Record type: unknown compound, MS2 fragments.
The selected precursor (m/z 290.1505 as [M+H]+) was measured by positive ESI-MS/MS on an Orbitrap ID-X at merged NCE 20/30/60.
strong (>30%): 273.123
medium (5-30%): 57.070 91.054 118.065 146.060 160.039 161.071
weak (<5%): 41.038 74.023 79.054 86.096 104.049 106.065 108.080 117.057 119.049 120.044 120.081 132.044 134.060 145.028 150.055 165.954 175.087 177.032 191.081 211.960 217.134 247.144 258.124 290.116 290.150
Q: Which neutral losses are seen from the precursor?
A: H3N (ammonia) to 273.123
Q: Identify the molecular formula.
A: C15H19N3O3
Q: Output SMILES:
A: Cc1ccc(C(N)=O)cc1N1C(=O)CN(CC(C)C)C1=O
